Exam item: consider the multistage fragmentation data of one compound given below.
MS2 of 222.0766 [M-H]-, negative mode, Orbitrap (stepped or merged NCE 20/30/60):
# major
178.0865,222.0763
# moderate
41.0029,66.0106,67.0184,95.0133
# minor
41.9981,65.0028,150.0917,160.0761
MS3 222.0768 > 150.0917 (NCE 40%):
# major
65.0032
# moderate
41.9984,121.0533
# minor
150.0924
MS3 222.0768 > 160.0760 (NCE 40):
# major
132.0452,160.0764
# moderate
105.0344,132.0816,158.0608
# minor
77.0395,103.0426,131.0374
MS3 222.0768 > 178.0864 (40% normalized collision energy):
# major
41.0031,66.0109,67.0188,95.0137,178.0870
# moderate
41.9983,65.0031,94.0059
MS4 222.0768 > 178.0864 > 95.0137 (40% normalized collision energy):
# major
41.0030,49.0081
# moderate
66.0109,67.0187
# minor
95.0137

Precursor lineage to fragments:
C11H12NO4- -(C2O3)-> C9H12NO-
C11H12NO4- -(CH2O3)-> C10H10NO-
C11H12NO4- -(CO2)-> C10H12NO2- -(C5H9N)-> C5H3O2-
What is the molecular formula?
C11H13NO4
Structure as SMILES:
O=C(O)C1CCCCN1C(=O)c1ccco1
